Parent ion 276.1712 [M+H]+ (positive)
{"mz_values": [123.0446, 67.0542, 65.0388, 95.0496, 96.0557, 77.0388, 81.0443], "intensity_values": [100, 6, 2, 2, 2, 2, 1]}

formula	C15H21N3O2
fragments	123.0446 C7H7O2+, 67.0542 C5H7+
smiles	CCCCn1ncc(NC(=O)c2c(C)coc2C)c1C
instrument	Bruker timsTOF Pro 2
collision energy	60 eV
ccs	171.0
